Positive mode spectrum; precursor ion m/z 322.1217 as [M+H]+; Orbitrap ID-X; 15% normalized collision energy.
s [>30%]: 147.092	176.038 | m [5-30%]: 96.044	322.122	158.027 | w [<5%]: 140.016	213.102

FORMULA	C15H19N3O3S
FRAGMENTS	147.092 C9H11N2+
SMILES	c1c(C)cc(C)cc1-c1noc(CC2CNCCS2(=O)=O)n1
